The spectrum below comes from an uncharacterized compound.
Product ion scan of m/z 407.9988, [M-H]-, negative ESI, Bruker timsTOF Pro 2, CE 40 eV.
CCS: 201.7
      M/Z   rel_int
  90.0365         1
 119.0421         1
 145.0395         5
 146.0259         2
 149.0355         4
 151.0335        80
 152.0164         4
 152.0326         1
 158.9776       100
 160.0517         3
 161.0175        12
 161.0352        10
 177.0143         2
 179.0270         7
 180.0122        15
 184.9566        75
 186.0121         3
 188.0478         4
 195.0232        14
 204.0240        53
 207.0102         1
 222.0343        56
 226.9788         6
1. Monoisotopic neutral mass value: 409.0055
2. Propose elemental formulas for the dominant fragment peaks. 222.0343 C9H8N3O2S-; 204.0240 C9H6N3OS-; 184.9566 C8H3Cl2O-; 158.9776 C7H5Cl2-; 151.0335 C7H7N2S-
3. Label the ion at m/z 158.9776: C7H5Cl2-
4. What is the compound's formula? C17H13Cl2N3O3S
5. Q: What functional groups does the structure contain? amide; benzene ring; furan; thiazole; aryl chloride
6. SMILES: Cc1oc(C(N)=O)cc1-c1csc(NC(=O)Cc2ccc(Cl)c(Cl)c2)n1
